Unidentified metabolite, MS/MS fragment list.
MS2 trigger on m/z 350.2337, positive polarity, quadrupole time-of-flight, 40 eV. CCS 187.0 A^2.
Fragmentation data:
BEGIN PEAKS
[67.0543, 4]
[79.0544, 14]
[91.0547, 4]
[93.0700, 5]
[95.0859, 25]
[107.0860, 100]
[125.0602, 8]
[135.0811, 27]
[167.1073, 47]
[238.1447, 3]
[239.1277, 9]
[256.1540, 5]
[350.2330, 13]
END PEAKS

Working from [M+H]+: M = 350.2337 - 1.0073 = 349.2264 Da.
Formula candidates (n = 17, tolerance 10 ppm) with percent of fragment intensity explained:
C13H31N7O2S +1.2 ppm, 81%
C20H31NO4 +3.2 ppm, 95%
C14H32N5O3P +6.1 ppm, 86%
C15H29F2N5O2 -7.2 ppm, 81%
C13H28FN7O3 +7.6 ppm, 86%
Looks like C20H31NO4 is the answer: fragments fit, +3.2 ppm, RDBE 6.
Can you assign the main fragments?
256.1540 C13H22NO4+, loss of C7H10
239.1277 C13H19O4+, loss of C7H13N
167.1073 C10H15O2+, loss of C10H17NO2
135.0811 C9H11O+, loss of C11H21NO3
125.0602 C7H9O2+, loss of C13H23NO2
107.0860 C8H11+, loss of C12H21NO4
95.0859 C7H11+, loss of C13H21NO4
93.0700 C7H9+, loss of C13H23NO4
79.0544 C6H7+, loss of C14H25NO4
The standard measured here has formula C20H31NO4 and structure COC(=O)C12CCC(C(=O)N3CCOC4(CCCCC4)C3)(CC1)CC2.
